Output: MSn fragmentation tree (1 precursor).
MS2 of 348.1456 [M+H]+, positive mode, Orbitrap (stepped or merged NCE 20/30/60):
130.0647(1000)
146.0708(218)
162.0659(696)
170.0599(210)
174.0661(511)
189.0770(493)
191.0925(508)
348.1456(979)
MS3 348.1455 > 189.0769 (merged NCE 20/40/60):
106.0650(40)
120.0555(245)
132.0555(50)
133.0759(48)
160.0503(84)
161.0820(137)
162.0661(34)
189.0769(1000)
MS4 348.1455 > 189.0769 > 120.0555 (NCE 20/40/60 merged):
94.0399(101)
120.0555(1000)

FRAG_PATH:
C19H18N5O2+ -(C10H9NO)-> C9H9N4O+ -(C3H3NO)-> C6H6N3+
Which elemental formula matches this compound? C19H17N5O2
Structure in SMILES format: O=C(Cc1c[nH]c2ccccc12)N1CCc2nc3cc[nH]n3c(=O)c2C1
